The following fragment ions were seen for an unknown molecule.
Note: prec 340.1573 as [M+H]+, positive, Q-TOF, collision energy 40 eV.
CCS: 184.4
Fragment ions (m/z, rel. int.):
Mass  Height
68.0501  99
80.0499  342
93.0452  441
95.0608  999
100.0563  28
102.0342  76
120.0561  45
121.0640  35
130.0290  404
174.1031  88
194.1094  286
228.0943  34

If [M+H]+ is correct, the neutral compound is 340.1573 - 1.0073 = 339.1500 Da.
Of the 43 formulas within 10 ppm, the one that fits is C18H18FN5O (+1.4 ppm, RDBE 12).
Breaking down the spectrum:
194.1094 C10H13FN3+, loss of C8H6N2O
130.0290 C8H4NO+, loss of C10H15FN4
95.0608 C5H7N2+, loss of C13H12FN3O
93.0452 C5H5N2+, loss of C13H14FN3O
80.0499 C5H6N+, loss of C13H13FN4O
Possible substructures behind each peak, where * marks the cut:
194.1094 *CC1CC(F)CN1Cc1cncnc1
130.0290 *C(=O)c1cccc(C#N)c1
95.0608 *Cc1cncnc1
93.0452 *Cc1cncnc1
Final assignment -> 3-cyano-N-{[(2S,4S)-4-fluoro-1-[(pyrimidin-5-yl)methyl]pyrrolidin-2-yl]methyl}benzamide, C18H18FN5O, N#Cc1cccc(C(=O)NCC2CC(F)CN2Cc2cncnc2)c1
Mirror-image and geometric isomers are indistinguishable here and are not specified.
